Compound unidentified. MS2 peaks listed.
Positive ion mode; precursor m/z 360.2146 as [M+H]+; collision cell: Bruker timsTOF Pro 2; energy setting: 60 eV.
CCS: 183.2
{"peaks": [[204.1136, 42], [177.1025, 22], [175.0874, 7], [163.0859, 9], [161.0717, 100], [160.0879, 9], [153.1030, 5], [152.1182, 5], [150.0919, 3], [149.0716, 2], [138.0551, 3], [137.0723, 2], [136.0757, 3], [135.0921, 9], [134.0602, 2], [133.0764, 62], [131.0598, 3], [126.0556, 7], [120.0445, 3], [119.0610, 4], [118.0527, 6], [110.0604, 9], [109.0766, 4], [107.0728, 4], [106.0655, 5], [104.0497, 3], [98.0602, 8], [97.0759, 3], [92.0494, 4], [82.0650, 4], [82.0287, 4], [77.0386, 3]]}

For [M+H]+ the neutral molecule weighs 360.2146 - 1.0073 = 359.2073.
How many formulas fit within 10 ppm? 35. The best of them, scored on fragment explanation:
C17H25N7O2 +1.0 ppm, 100%
C14H29ClF3N5 +2.7 ppm, 56%
C19H34ClNOS +6.6 ppm, 57%
C18H34NO2PS +7.1 ppm, 64%
C15H24F3N7 +7.8 ppm, 64%
m/z 161.0717: C9H9N2O+ (C17H25N7O2); unassigned (C15H24F3N7).
C17H25N7O2 explains the most fragment signal, so it is taken as the formula (+1.0 ppm, 9 rings plus double bonds).
Annotated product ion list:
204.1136 C11H14N3O+, loss of C6H12N4O
177.1025 C10H13N2O+, loss of C7H13N5O
161.0717 C9H9N2O+, loss of C8H17N5O
135.0921 C8H11N2+, loss of C9H15N5O2
133.0764 C8H9N2+, loss of C9H17N5O2
Candidate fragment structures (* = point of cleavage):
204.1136 *C1CC(=O)N(CC)C1c1cnn(C)c1C
Structure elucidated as O=C(NCCn1cnnc1C)C1CC(=O)N(CC)C1c1cnn(C)c1C; its formula is C17H25N7O2.
